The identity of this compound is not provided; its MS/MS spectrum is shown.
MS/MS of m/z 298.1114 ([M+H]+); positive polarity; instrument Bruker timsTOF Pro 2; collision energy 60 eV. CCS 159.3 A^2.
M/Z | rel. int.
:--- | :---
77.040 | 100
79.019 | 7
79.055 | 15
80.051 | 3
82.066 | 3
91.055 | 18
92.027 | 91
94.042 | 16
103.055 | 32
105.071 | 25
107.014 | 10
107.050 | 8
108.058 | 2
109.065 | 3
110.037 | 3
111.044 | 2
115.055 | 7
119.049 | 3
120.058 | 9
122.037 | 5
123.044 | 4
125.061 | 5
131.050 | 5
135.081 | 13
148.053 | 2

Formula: C14H19NO4S
Smiles: C=CCN(CC=C)S(=O)(=O)c1cc(OC)ccc1OC
